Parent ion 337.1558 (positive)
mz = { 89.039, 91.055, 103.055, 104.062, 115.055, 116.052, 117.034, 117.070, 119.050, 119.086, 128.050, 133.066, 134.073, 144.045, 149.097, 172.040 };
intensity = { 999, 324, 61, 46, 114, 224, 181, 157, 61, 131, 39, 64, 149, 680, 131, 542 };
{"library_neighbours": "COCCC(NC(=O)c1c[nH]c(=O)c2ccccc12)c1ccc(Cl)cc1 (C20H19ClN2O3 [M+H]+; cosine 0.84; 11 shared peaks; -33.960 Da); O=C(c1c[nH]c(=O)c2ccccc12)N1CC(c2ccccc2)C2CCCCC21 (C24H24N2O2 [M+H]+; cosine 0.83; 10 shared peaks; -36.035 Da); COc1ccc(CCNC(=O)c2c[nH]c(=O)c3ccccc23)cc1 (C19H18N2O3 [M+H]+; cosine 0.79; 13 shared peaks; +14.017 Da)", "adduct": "[M+H]+", "formula": "C20H20N2O3", "rdbe": "12", "smiles": "COc1cc(CCNC(=O)c2c[nH]c(=O)c3ccccc23)ccc1C", "instrument": "Bruker timsTOF Pro 2", "collision_energy": "60 eV"}
